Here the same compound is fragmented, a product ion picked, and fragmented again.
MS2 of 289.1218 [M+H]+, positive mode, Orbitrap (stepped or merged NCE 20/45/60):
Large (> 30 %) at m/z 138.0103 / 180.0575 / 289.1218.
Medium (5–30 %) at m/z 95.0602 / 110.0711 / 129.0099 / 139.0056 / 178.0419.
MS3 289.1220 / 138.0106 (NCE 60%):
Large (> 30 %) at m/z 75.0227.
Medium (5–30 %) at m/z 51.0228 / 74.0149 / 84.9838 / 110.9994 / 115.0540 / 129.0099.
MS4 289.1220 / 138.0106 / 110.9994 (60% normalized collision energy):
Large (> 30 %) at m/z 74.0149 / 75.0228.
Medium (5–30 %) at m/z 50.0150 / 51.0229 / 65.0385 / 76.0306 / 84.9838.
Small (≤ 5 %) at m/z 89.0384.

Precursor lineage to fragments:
C15H18ClN4+, minus C8H13N3 gives C7H5ClN+, minus CHN gives C6H4Cl+
Question: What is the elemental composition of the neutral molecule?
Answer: C15H17ClN4
Question: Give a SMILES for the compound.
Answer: Cc1nccc(NC2CCN(c3ccc(Cl)cc3)C2)n1
